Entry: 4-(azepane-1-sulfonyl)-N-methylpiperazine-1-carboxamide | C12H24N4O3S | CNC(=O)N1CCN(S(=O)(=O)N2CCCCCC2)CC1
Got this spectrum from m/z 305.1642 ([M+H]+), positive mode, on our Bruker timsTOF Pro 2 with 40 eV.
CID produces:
**STRONG (over 30%)** 85.075 [C4H9N2+]; 100.113 [C6H14N+]; 149.039
**MEDIUM (5 to 30%)** 70.066 [C4H8N+]; 83.061 [C4H7N2+]; 84.068 [C4H8N2+]; 98.096 [C6H12N+]; 126.091; 162.057 [C6H12NO2S+]
**WEAK (up to 5%)** 68.048 [C4H6N+]; 83.085 [C6H11+]; 86.085 [C4H10N2+]; 96.079; 151.032; 151.036
